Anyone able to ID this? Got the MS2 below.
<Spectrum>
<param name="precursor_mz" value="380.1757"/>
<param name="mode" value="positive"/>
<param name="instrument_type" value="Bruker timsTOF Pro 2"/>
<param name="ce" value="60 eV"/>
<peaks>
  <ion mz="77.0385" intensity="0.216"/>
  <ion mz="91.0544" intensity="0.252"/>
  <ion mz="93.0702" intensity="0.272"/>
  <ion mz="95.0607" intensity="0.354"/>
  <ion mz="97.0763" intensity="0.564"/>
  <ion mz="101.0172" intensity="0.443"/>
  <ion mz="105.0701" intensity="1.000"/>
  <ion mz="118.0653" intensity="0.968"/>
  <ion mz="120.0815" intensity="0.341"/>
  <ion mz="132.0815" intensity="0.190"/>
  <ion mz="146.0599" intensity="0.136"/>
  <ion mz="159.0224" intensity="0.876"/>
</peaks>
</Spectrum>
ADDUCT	[M+H]+
PRECURSOR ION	C17H26N5O3S+
DIAGNOSTIC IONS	91.0544 = benzyl/tropylium, 77.0385 = phenyl
FORMULA	C17H25N5O3S
RDBE	8
GROUPS	amide; tertiary amine; sulfonamide; benzene ring; imidazole
SMILES	Cc1nc(S(=O)(=O)NCC(=O)NCc2ccccc2CN(C)C)cn1C
